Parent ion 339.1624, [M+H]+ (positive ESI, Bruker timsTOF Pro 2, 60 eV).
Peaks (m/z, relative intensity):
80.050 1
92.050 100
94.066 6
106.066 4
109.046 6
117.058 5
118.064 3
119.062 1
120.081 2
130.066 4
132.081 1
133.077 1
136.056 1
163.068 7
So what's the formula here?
C19H19FN4O
Inferred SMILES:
Cc1cc(-c2noc(CN(Cc3cccnc3)C3CC3)n2)ccc1F
